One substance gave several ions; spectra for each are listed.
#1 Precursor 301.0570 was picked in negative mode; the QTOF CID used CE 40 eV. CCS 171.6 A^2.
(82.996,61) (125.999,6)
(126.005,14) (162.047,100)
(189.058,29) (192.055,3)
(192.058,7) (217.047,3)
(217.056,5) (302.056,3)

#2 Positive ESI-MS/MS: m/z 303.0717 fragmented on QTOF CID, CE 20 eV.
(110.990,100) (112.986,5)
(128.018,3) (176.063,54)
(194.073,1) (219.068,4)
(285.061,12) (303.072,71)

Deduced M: 302.0643 from 301.0570 as [M-H]-, 302.0644 from 303.0717 as [M+H]+.
formula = C14H11FN4OS
fragments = from the [M+H]+ precursor, 285.061 C14H10FN4S+; 219.068 C10H8FN4O+; 176.063 C9H7FN3+; 110.990 C5H3OS+
smiles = O=C(NCc1nc(-c2ccc(F)cc2)n[nH]1)c1cccs1
